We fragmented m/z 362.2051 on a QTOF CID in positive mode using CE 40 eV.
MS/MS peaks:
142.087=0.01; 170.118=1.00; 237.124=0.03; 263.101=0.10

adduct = [M+Na]+
formula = C17H29N3O4
smiles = CCOC(=O)C1CCCN(CC(=O)NC(=O)NC2CCCCC2)C1
